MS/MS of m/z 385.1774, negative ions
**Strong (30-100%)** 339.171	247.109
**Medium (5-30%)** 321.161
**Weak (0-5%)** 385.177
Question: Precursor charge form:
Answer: [M+HCOO]-
Question: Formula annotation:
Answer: C20H24N2O3
Question: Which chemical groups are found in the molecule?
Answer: amide; alcohol; benzene ring
Question: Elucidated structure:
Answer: CCCNC(=O)c1cccc(C(=O)NCC(O)Cc2ccccc2)c1
Question: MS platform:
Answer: Bruker timsTOF Pro 2
Question: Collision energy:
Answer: 20 eV
Question: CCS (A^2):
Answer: 198.0
